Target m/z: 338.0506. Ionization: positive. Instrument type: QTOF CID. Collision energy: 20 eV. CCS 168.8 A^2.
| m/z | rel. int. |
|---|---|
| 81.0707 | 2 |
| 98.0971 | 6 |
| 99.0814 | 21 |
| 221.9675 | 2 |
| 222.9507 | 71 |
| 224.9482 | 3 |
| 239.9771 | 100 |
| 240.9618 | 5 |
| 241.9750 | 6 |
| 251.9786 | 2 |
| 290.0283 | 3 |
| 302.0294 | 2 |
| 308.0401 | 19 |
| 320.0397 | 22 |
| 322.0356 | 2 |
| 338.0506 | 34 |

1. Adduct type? [M+H]+
2. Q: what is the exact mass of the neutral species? 337.0426
3. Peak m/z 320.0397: C14H15BrN3O+
4. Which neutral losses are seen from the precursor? H2O (water) to 320.0397; CH2O (formaldehyde) to 308.0401
5. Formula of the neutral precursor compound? C14H16BrN3O2
6. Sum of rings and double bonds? 8
7. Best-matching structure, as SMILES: O=C(NCC1(CCO)CC1)c1cc(Br)cc2[nH]cnc12
